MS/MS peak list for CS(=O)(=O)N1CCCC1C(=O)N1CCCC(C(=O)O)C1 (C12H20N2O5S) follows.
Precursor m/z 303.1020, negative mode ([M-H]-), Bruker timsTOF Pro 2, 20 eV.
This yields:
303.1026	100
225.1249	75
78.9865	31
181.1337	11
223.1124	9
259.1134	8
179.1190	8
223.1062	6
174.0242	5
223.0999	3
